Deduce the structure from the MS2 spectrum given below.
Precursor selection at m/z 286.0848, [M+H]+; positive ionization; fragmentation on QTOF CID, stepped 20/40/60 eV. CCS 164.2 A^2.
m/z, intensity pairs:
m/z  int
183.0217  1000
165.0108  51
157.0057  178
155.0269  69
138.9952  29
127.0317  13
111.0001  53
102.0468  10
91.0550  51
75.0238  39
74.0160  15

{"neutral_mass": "285.0768", "precursor_ion": "C13H17ClNO4+", "fragments": "183.0217 C9H8ClO2+, 165.0108 C9H6ClO+, 157.0057 C7H6ClO2+, 155.0269 C8H8ClO+, 111.0001 C6H4Cl+, 91.0550 C7H7+, 75.0238 C6H3+", "diagnostic_ions": "91.0550 = benzyl/tropylium", "formula": "C13H16ClNO4", "rdbe": "6", "groups": "carboxylic acid; tertiary amine; benzene ring; aryl chloride", "smiles": "C(C)(C(=O)O)N(C)Cc1cc(Cl)c2c(c1)OCCO2"}
